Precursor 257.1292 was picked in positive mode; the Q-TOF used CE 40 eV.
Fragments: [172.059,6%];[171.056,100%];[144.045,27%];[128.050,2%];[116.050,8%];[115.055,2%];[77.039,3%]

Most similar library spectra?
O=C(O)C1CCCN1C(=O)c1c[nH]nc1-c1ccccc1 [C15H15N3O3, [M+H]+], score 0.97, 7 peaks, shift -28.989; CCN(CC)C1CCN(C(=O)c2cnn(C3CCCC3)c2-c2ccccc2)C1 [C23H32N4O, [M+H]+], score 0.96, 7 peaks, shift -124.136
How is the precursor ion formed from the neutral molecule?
[M+H]+
Which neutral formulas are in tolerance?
C15H16N2O2 (+2.9 ppm), C9H18F2N2O4 (-6.0 ppm), C10H17ClN6 (+6.3 ppm), C10H16F4N2O (+8.0 ppm); 18 CHNOPSFCl formulas within 10 ppm
Proposed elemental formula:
C15H16N2O2
Equivalents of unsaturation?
9
Enter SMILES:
O=C(O)c1cnn(C2CCCC2)c1-c1ccccc1
